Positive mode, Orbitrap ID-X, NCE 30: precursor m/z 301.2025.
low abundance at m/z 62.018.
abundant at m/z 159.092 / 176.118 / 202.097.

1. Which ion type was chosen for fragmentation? [M+H]+
2. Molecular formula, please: C17H24N4O
3. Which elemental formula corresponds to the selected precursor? C17H25N4O+
4. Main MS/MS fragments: 202.097 C11H12N3O+, 176.118 C10H14N3+, 159.092 C10H11N2+
5. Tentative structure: Cc1ccc2c(c1)nc(CNC(=O)NCC1CCCC1)n2C
